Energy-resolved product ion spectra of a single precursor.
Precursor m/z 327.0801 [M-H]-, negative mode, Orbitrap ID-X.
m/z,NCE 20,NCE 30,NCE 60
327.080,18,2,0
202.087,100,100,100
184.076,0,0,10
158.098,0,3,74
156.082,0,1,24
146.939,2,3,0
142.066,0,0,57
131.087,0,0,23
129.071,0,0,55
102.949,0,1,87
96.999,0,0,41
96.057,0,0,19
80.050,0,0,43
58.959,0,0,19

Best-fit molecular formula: C17H16N2O3S
Top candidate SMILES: O=C1OC2(CCN(C(=O)Nc3cccs3)CC2)c2ccccc21
